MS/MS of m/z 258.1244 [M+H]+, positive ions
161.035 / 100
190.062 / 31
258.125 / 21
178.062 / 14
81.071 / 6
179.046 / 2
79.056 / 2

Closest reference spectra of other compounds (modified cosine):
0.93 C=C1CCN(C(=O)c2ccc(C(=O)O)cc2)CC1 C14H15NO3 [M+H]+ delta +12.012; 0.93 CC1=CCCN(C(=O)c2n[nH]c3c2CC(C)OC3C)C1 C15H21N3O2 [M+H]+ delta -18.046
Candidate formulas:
C9H18F3N3S (-0.9 ppm), C11H16FN3O3 (-1.7 ppm), C14H15N3O2 (+2.7 ppm), C11H19ClF3N (+5.1 ppm), C6H20ClN7S (-7.1 ppm); 16 CHNOPSFCl formulas within 10 ppm
Candidate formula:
C14H15N3O2
Which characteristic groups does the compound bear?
amide, piperidine, furan, pyrazole
What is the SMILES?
O=C(c1cc(-c2ccco2)[nH]n1)N1CCC2CC2C1
MS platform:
Bruker timsTOF Pro 2
Collision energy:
20 eV
Collision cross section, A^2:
158.0
